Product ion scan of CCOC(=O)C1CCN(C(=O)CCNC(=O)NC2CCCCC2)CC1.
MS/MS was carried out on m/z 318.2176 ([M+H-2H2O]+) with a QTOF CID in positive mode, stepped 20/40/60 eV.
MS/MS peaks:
HIGH (> 30 %):
91.0546 100.0761 119.0498
MID (5–30 %):
72.0447 84.0812 245.1292 318.2183
Collision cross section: 176.6
